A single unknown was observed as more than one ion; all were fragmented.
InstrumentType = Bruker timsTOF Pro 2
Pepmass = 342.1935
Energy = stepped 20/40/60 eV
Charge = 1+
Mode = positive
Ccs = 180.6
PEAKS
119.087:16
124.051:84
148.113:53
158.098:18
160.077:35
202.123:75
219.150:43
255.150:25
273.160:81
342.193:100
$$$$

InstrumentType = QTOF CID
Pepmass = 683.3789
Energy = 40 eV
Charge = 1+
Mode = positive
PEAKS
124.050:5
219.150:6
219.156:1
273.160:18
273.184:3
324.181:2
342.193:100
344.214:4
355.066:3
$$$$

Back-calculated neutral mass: 341.1862 from 342.1935 as [M+H]+, 341.1858 from 683.3789 as [2M+H]+.
- Which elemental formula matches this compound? C18H23N5O2
- Propose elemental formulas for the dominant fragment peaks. from the [2M+H]+ precursor, 342.193 C18H24N5O2+, 273.160 C16H21N2O2+, 219.150 C13H19N2O+, 124.050 C5H6N3O+
- Proposed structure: C1(NC(=O)CCn2cncn2)CCN(c2c(C)cc(C)cc2C)C1=O
